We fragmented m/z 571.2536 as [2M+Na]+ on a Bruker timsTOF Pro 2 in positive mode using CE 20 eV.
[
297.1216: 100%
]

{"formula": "C15H18N2O3", "precursor_ion": "C30H36N4NaO6+", "fragments": "297.1216 C15H18N2NaO3+"}
